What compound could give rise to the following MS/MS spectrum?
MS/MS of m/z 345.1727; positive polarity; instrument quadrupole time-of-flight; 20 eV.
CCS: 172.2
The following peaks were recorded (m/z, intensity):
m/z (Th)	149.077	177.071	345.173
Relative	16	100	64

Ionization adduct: [M+H]+. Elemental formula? C18H21FN4O2. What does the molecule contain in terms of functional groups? amide, benzene ring, piperidine, aryl fluoride. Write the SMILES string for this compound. O=C(N1CCCC(c2nc(=O)[nH][nH]2)C1)C1(Cc2ccccc2F)CC1.
